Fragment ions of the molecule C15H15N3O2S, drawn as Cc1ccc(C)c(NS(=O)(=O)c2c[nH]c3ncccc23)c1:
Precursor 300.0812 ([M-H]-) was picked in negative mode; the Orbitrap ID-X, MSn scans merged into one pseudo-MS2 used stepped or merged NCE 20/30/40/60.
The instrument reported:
[64.0192,9]  [88.0192,3]  [115.0302,33]  [116.0381,42]  [117.0457,100]  [132.0328,23]  [179.9995,6]  [300.0810,12]
